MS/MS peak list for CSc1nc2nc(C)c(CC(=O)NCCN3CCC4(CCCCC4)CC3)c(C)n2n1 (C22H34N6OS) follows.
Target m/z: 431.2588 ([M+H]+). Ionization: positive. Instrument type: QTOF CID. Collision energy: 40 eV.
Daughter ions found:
150.092 <6%>(C9H12NO+) 154.160 <12%>(C10H20N+) 180.176 <17%>(C12H22N+) 197.202 <7%>(C12H25N2+) 207.071 <5%>(C9H11N4S+) 235.066 <38%>(C10H11N4OS+) 237.081 <4%>(C10H13N4OS+) 278.108 <100%>(C12H16N5OS+) 431.261 <22%>(C22H35N6OS+)
CCS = 210.3
